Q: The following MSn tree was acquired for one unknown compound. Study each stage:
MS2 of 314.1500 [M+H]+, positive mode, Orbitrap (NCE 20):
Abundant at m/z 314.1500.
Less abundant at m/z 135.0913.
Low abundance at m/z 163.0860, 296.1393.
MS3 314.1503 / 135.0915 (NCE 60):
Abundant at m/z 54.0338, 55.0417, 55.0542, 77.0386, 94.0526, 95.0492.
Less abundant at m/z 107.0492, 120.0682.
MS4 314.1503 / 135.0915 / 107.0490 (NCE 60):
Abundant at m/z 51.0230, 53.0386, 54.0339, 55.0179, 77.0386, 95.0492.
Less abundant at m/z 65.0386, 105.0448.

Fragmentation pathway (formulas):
C17H20N3O3+, minus C9H9NO3 gives C8H11N2+
- Formula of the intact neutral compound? C17H19N3O3
- Proposed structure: O=C(Cc1cn2c(n1)CCCC2)NCc1ccc(C(=O)O)cc1
